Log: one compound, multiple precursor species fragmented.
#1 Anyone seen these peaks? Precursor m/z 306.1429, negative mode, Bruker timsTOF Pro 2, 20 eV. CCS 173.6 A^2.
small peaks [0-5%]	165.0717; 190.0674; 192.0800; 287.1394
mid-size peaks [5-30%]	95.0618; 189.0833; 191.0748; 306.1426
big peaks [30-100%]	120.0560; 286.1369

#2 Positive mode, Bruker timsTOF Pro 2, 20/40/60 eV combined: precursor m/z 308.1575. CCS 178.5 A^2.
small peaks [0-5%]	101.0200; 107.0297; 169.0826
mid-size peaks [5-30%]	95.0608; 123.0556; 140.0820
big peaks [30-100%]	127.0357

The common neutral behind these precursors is 307.1502 from 306.1429 as [M-H]-; 307.1502 from 308.1575 as [M+H]+.
1. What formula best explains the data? C16H19F2N3O
2. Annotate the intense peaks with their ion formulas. from the [M+H]+ precursor, 169.0826 C10H11F2+; 140.0820 C6H10N3O+; 127.0357 C7H5F2+; 123.0556 C6H7N2O+; 95.0608 C5H7N2+
3. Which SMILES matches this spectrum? c1(C(CCC)NC(=O)Cc2cc(C)[nH]n2)ccc(F)cc1F
4. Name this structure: N-[1-(2,4-difluorophenyl)butyl]-2-(5-methyl-1H-pyrazol-3-yl)acetamide
